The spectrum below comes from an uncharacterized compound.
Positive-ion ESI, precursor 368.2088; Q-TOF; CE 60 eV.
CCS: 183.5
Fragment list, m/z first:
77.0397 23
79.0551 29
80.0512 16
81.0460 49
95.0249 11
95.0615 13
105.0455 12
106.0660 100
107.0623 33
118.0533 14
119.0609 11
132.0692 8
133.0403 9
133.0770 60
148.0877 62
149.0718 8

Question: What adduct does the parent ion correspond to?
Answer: [M+H]+
Question: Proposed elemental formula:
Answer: C20H25N5O2
Question: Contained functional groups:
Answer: pyridine; pyrazole
Question: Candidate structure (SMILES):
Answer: Cc1ccc(-c2noc(C3CCCOC3c3ccnn3C(C)C)n2)nc1C
